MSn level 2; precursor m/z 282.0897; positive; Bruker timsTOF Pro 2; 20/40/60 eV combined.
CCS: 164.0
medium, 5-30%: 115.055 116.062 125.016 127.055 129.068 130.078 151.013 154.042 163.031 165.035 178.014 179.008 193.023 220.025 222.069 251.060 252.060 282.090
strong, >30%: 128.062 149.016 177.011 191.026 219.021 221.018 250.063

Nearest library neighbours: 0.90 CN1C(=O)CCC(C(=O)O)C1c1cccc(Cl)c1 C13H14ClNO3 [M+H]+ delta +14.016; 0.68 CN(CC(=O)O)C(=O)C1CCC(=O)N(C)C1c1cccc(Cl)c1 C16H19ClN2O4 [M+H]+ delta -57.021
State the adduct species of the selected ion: [M+H]+
Candidate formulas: C14H16ClNO3 (+2.0 ppm), C20H11NO (-5.8 ppm), C12H13ClFN5 (-6.9 ppm), C7H12F5N3O3 (+9.0 ppm); 33 CHNOPSFCl formulas within 10 ppm
Determine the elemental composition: C14H16ClNO3
SMILES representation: COC(=O)C1CCC(=O)N(C)C1c1cccc(Cl)c1
